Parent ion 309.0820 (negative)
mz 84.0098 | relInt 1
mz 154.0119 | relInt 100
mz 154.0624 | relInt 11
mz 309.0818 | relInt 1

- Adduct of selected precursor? [M-H]-
- State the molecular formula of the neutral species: C10H13F3N4O4
- The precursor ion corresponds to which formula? C10H12F3N4O4-
- Name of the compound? methyl 1-methyl-5-{[(3,3,3-trifluoro-2-hydroxypropyl)carbamoyl]amino}-1H-pyrazole-3-carboxylate
- Resolved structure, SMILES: COC(=O)c1cc(NC(=O)NCC(O)C(F)(F)F)n(C)n1
- Instrument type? Bruker timsTOF Pro 2
- CE: 20 eV
- CCS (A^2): 166.0
